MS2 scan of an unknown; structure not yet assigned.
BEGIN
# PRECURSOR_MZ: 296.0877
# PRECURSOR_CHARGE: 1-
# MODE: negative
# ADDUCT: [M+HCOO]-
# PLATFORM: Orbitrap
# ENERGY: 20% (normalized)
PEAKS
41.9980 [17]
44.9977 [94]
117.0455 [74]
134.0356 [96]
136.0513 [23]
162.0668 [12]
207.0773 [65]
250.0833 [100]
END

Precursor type [M+HCOO]-; M(neutral) = 296.0877 - 44.9982 = 251.0895 Da.
Exam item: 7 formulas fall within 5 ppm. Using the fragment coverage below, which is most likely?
C12H14FN3S +1.0 ppm, 43%
C6H14ClN7O2 -1.0 ppm, 13%
C11H13N3O4 -4.4 ppm, 77%
Note: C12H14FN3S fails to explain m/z 207.0773, but C11H13N3O4 accounts for it as C10H11N2O3-.
On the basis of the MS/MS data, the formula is C11H13N3O4 (-4.4 ppm; 7 rings and double bonds).
The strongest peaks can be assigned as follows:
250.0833 C11H12N3O4-, loss of formic acid from the adduct (CH2O2)
207.0773 C10H11N2O3-, loss of C2H3NO3
162.0668 C8H8N3O-, loss of C4H6O5
136.0513 C6H6N3O-, loss of C6H8O5
134.0356 C6H4N3O-, loss of C6H10O5
117.0455 C7H5N2-, loss of C5H9NO6
41.9980 CNO-, loss of C11H14N2O5; cyanate
Proposed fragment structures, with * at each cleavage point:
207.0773 *c1nc(=O)n(C2CC(O)C(*)O2)cc1C#C
162.0668 *CC(*)n1cc(C#C)c(N)nc1=O
136.0513 *n1cc(C#C)c(N)nc1=O
134.0356 *n1cc(C#C)c(N)nc1=O
Confirmed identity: 5-Ethynyl-2'-deoxycytidine, C11H13N3O4, C#Cc1cn(C2CC(O)C(CO)O2)c(=O)nc1N
